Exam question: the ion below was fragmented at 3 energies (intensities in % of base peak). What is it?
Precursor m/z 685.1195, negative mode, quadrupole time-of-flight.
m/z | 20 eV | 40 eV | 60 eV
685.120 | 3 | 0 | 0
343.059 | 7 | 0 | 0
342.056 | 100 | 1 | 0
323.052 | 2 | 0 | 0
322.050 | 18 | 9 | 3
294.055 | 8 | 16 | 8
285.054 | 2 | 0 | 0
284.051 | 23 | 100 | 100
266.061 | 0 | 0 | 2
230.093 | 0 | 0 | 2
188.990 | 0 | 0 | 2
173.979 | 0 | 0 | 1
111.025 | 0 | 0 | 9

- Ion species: [2M-H]-
- Assign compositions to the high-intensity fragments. 294.055 C12H12N3O4S-; 284.051 C11H11FN3O3S-
- Which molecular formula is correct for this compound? C13H14FN3O5S
- Tentative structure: Cn1nccc1CNS(=O)(=O)c1ccc(OCC(=O)O)c(F)c1
